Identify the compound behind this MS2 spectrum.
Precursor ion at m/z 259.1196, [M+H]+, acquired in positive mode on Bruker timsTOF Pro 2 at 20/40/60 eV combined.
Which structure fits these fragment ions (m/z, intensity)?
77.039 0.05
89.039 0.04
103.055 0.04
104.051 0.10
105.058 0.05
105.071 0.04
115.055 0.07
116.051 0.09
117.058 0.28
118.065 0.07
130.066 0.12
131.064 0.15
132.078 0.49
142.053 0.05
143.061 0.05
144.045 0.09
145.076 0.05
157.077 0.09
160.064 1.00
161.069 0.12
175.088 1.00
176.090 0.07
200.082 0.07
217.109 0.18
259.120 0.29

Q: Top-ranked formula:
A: C13H14N4O2
Q: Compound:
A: 5-{[(5-methyl-1,2,4-oxadiazol-3-yl)methyl]amino}-1,2,3,4-tetrahydroisoquinolin-1-one
Q: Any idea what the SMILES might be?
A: Cc1nc(CNc2cccc3c2CCNC3=O)no1
